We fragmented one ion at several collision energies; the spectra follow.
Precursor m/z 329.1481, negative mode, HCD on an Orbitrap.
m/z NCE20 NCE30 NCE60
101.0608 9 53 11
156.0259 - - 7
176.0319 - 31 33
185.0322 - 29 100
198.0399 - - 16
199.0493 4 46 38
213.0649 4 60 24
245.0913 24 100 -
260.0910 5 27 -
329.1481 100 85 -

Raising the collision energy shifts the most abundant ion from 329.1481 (C16H20F3N2O2-) to 185.0322 (C8H4F3N2-).
Which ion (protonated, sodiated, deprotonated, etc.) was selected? [M-H]-. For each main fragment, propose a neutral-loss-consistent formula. 245.0913 C11H12F3N2O-; 213.0649 C10H8F3N2-; 199.0493 C9H6F3N2-; 198.0399 C9H5F3N2-; 185.0322 C8H4F3N2-. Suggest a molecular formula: C16H21F3N2O2. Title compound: 3-methyl-N-[2-morpholin-4-yl-5-(trifluoromethyl)phenyl]butanamide. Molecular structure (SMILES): CC(C)CC(=O)Nc1cc(C(F)(F)F)ccc1N1CCOCC1.
